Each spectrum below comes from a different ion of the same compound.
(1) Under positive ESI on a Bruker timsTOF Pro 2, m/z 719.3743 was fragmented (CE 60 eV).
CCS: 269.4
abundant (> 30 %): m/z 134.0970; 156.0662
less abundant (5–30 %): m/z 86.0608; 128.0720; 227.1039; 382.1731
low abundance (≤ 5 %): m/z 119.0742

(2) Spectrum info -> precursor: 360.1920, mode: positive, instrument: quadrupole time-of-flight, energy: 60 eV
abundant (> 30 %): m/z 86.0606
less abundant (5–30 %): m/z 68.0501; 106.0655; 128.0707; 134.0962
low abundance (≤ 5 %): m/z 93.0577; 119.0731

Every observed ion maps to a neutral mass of 359.1835 from 719.3743 as [2M+H]+, 359.1847 from 360.1920 as [M+H]+.
- Deduce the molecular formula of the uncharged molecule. C19H25N3O4
- Identify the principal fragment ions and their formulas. from the [M+H]+ precursor, 134.0962 C9H12N+; 128.0707 C6H10NO2+; 106.0655 C7H8N+; 86.0606 C4H8NO+; 68.0501 C4H6N+
- Connectivity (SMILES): C(=O)(NC(C)C(=O)N1c2ccccc2CC1C)C1CC(O)CN1C(C)=O
